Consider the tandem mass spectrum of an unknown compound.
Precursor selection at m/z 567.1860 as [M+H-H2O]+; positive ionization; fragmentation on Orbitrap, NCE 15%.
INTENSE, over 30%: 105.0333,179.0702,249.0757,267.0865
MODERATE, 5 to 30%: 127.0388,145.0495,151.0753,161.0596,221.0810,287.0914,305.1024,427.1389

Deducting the [M+H-H2O]+ adduct from the precursor gives 567.1860 + 17.0033 = 584.1893 Da.
Within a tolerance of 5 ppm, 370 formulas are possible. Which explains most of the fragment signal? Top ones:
C30H32O12 -0.2 ppm, 100%
C24H25FN10O7 +0.2 ppm, 100%
C26H28F4N4O7 -0.2 ppm, 100%
C28H34F2O9S +0.2 ppm, 100%
Candidate C30H32O12 preferred (-0.2 ppm, RDBE 15); candidates such as C24H25FN10O7 achieve the same coverage only with more heteroatom kinds.
My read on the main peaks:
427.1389 C23H23O8+, loss of C7H8O3
267.0865 C13H15O6+, loss of C17H16O5
249.0757 C13H13O5+, loss of C17H18O6
221.0810 C12H13O4+, loss of C18H18O7
179.0702 C10H11O3+, loss of C20H20O8
161.0596 C10H9O2+, loss of C20H22O9
151.0753 C9H11O2+, loss of C21H20O9
127.0388 C6H7O3+, loss of C24H24O8
105.0333 C7H5O+, loss of C23H26O10; benzoyl
Biosynthetic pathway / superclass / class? Terpenoids / Monoterpenoids / Pinane monoterpenoids
Anyone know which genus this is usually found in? Paeonia
Compound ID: Benzoylpaeoniflorin; molecular formula C30H32O12; SMILES CC12CC3(O)OC(O1)C1(COC(=O)c4ccccc4)C3CC21OC1OC(COC(=O)c2ccccc2)C(O)C(O)C1O
